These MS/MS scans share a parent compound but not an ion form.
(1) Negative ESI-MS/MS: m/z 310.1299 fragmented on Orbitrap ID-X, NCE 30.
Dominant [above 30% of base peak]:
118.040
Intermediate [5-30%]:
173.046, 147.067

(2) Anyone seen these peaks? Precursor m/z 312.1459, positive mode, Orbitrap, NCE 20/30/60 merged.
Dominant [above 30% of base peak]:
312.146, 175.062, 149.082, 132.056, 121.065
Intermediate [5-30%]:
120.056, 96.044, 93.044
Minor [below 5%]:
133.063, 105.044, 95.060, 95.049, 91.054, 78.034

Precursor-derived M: 311.1372 from 310.1299 as [M-H]-, 311.1386 from 312.1459 as [M+H]+.
Question: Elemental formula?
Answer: C16H17N5O2
Question: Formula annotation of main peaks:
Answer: from the [M+H]+ precursor, 175.062 C8H7N4O+; 149.082 C7H9N4+; 132.056 C7H6N3+; 121.065 C8H9O+; 120.056 C6H6N3+
Question: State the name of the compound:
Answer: 1-(4-methoxybenzyl)-3-([1,2,4]triazolo[4,3-a]pyridin-3-ylmethyl)urea
Question: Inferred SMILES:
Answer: N(Cc1ccc(OC)cc1)C(=O)NCc1nnc2ccccn12
